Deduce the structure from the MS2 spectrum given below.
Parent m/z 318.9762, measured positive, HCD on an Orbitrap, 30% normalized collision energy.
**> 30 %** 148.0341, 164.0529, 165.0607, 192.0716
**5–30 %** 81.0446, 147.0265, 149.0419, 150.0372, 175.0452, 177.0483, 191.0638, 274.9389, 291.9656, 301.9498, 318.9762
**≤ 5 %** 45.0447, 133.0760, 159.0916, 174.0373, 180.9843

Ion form [M+H]+; neutral M computed as 318.9762 - 1.0073 = 317.9689.
Allowing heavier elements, C10H11IN2S fits at +0.5 ppm (RDBE 6).
What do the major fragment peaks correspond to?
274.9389 C9H8IS+, loss of CH4N2
192.0716 C10H12N2S+, loss of an iodine radical (I)
177.0483 C9H9N2S+, loss of CH3I
175.0452 C10H9NS+, loss of H3IN
165.0607 C9H11NS+, loss of CHIN
164.0529 C9H10NS+, loss of CH2IN
150.0372 C8H8NS+, loss of C2H4IN
148.0341 C9H8S+, loss of CH4IN2
81.0446 C4H5N2+, loss of C6H7IS
Formula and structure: C10H11IN2S; Cc1sc(C)c(C2C=CNC=N2)c1I
